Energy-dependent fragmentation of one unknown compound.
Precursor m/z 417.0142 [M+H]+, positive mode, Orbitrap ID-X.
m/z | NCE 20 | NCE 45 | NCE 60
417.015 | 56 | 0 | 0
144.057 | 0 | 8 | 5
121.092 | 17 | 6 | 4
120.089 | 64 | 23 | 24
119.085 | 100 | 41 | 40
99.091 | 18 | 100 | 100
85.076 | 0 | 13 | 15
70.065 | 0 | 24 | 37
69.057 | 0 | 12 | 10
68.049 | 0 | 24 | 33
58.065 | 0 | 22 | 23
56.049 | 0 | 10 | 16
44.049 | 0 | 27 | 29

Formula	C15H17IN2O2S
Class	Naphthalene sulfonic acids and derivatives
Name	ML-7
Smiles	c12cccc(S(=O)(=O)N3CCCNCC3)c1cccc2I
